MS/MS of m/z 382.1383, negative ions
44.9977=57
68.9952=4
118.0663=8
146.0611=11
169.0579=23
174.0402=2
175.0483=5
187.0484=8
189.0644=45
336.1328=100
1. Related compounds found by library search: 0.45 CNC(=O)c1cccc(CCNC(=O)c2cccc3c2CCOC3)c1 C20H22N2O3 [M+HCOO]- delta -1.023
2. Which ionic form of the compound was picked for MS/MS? [M+HCOO]-
3. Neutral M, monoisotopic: 337.1402
4. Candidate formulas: C17H18F3N3O (-0.3 ppm), C19H22ClF2N (-2.3 ppm), C13H20N7O2P (-4.5 ppm); 21 CHNOPSFCl formulas within 5 ppm
5. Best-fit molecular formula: C17H18F3N3O
6. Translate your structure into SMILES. CC(NC(=O)Cn1nc(C(F)(F)F)cc1C1CC1)c1ccccc1
7. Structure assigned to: 2-[5-cyclopropyl-3-(trifluoromethyl)-1H-pyrazol-1-yl]-N-(1-phenylethyl)acetamide
8. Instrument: Orbitrap ID-X, MSn scans merged into one pseudo-MS2
9. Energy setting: NCE 15/20/40/60 merged
